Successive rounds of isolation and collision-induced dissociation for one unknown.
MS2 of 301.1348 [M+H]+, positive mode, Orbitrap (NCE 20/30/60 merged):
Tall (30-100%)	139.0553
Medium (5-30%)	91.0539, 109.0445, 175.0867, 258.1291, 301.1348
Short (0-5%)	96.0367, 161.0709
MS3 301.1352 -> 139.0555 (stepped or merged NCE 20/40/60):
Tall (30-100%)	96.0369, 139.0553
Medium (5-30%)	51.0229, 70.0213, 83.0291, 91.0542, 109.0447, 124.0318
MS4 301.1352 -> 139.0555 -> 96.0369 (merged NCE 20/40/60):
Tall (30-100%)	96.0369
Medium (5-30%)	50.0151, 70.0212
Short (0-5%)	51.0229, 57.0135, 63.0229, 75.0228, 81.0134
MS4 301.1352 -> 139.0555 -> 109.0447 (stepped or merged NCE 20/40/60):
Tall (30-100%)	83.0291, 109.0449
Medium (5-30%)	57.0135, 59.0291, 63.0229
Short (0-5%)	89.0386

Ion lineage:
C17H18FN2O2+ -(C9H10N2O)-> C8H8FO+ -(C2H3O)-> C6H5F+
C17H18FN2O2+ -(C9H10N2O)-> C8H8FO+ -(CH2O)-> C7H6F+
Q: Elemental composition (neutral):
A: C17H17FN2O2
Q: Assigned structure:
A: COc1cccc(CNc2ccc3c(c2)C(=O)NCC3)c1F
Q: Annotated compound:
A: 7-{[(2-fluoro-3-methoxyphenyl)methyl]amino}-1,2,3,4-tetrahydroisoquinolin-1-one
